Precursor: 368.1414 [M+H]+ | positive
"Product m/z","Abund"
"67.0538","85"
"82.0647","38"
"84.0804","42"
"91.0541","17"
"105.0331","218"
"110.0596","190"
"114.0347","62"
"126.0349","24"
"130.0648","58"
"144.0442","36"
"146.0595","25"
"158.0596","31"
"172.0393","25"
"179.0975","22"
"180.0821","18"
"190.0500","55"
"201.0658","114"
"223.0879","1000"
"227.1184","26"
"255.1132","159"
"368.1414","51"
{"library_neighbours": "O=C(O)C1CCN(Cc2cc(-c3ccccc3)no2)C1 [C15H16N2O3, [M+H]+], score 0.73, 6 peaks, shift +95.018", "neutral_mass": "367.1332", "candidate_formulas": "C15H21F4N3OS (-0.1 ppm), C13H18FN9OS (+0.6 ppm), C20H18FN3O3 (+2.5 ppm), C16H22F4NO2P (+4.6 ppm), C10H24F3N5O2S2 (+4.8 ppm); 45 CHNOPSFCl formulas within 5 ppm", "formula": "C20H18FN3O3", "smiles": "O=C(c1cc(-c2ccccc2)on1)N1CCC(COc2ccc(F)cn2)C1", "instrument": "Orbitrap ID-X", "collision_energy": "NCE 30%"}
